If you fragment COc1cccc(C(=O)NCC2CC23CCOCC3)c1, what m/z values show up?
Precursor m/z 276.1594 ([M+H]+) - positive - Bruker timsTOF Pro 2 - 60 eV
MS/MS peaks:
Mz 63.023; abundance 28; annotation C5H3+
Mz 64.031; abundance 21; annotation C5H4+
Mz 77.039; abundance 999; annotation C6H5+
Mz 79.054; abundance 142; annotation C6H7+
Mz 81.070; abundance 38; annotation C6H9+
Mz 91.054; abundance 104; annotation C7H7+
Mz 92.026; abundance 650; annotation C6H4O+
Mz 94.041; abundance 21; annotation C6H6O+
Mz 107.049; abundance 444; annotation C7H7O+
Mz 109.065; abundance 28; annotation C7H9O+
Mz 135.044; abundance 160; annotation C8H7O2+
CCS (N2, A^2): 164.2
